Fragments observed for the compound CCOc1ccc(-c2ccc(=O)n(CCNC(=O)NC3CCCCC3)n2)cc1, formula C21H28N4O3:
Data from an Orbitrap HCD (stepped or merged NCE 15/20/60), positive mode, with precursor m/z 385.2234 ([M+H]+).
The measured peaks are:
100.1117:174[C6H14N+] 187.0862:77[C11H11N2O+] 198.0546:66[C12H8NO2+] 214.0736:47[C12H10N2O2+] 215.0813:206[C12H11N2O2+] 243.1125:666[C14H15N2O2+] 260.1391:999[C14H18N3O2+] 286.1187:123[C15H16N3O3+]
